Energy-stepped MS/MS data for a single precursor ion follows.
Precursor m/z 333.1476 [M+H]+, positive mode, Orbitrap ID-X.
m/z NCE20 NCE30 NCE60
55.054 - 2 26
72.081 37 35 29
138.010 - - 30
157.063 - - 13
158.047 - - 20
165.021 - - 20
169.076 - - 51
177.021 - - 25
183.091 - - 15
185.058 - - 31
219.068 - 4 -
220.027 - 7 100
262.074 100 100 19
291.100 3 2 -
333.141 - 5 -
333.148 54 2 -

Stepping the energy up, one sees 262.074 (C13H13ClN3O+) lose its lead to 220.027 (C10H7ClN3O+).
Chemical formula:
C17H21ClN4O
Annotated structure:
n1(-c2ccccc2Cl)ncc(NC(=O)N2CC(C)C2)c1C(C)C
